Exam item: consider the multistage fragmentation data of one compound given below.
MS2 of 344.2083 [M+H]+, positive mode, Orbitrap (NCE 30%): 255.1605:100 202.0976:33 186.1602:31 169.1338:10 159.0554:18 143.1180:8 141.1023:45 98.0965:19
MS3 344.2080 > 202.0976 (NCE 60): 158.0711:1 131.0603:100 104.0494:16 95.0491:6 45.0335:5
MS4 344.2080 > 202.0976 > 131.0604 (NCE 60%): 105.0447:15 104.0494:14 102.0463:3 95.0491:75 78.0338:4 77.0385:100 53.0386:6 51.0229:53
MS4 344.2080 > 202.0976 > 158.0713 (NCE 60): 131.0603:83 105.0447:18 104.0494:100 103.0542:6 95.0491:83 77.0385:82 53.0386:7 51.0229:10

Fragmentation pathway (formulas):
C18H26N5O2+ -(C7H14N2O)-> C11H12N3O+ -(C3H5NO)-> C8H7N2+
C18H26N5O2+ -(C7H14N2O)-> C11H12N3O+ -(C2H4O)-> C9H8N3+
Question: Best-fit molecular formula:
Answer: C18H25N5O2
Question: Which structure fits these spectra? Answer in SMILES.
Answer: CN(C)C(=O)N1CCN(C(=O)Cc2[nH]nc3ccccc23)C(C)(C)C1
